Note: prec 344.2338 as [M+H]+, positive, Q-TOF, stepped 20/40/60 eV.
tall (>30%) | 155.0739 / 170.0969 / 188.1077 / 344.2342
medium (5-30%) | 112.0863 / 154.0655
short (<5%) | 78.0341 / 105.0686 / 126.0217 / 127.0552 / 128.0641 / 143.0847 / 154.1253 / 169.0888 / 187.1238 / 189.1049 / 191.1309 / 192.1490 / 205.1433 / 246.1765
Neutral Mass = 343.2260
Fragments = 188.1077 C12H14NO+, 170.0969 C12H12N+, 155.0739 C11H9N+, 154.0655 C11H8N+, 78.0341 C5H4N+
Formula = C20H29N3O2
Rdbe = 8
Smiles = Cc1ccc(N2CCCC2)c(C(=O)NCCNC(=O)C2CCCC2)c1
